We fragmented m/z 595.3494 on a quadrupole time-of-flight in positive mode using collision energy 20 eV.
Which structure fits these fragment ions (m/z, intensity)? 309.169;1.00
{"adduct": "[2M+Na]+", "formula": "C16H22N4O", "fragments": "309.169 C16H22N4NaO+"}
